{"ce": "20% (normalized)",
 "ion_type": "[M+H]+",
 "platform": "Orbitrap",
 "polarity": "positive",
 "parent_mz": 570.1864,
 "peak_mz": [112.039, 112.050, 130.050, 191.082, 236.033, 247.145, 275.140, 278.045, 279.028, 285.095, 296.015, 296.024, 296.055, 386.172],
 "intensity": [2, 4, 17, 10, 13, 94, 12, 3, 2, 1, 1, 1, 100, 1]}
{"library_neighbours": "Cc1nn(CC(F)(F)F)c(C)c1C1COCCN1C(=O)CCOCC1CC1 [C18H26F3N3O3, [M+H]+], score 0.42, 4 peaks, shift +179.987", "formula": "C26H27F4N3O7", "groups": "carboxylic acid, amide, ketone, benzene ring, aryl fluoride", "name": "Emricasan", "smiles": "CC(NC(=O)C(=O)Nc1ccccc1C(C)(C)C)C(=O)NC(CC(=O)O)C(=O)COc1c(F)c(F)cc(F)c1F"}
